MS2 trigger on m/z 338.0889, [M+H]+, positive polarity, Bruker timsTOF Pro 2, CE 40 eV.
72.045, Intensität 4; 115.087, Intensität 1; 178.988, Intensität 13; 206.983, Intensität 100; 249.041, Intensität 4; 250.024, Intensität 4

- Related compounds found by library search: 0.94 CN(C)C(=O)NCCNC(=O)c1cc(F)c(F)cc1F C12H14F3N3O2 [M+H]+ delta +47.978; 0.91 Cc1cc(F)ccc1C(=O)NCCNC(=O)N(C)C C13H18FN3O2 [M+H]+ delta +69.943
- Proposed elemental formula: C13H15ClF3N3O2
- Which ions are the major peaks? 249.041 C10H9ClF3N2+, 206.983 C8H3ClF3O+, 178.988 C7H3ClF3+
- Substructures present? amide, urea, benzene ring, trifluoromethyl, aryl chloride
- SMILES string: CN(C)C(=O)NCCNC(=O)c1cc(Cl)cc(C(F)(F)F)c1
